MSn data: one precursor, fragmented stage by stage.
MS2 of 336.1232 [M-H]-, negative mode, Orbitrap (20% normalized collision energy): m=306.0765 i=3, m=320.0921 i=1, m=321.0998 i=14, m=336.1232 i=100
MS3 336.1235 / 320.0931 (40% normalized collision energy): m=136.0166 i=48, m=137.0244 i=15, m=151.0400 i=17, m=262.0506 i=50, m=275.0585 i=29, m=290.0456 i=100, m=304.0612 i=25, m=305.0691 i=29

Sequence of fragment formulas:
C20H18NO4-, minus CH4 gives C19H14NO4-
State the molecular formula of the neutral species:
C20H19NO4
Compound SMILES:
COc1cc(C(=O)Nc2ccc3ccccc3c2)cc(OC)c1OC
